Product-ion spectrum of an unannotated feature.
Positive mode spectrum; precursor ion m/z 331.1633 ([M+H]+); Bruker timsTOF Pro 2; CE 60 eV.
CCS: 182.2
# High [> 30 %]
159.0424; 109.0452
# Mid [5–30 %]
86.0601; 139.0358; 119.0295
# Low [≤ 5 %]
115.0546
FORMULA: C16H21F3N2O2
GROUPS: amide; secondary amine; benzene ring; morpholine; trifluoromethyl
SMILES: CCCC(NC(=O)C1CNCCO1)c1cccc(C(F)(F)F)c1
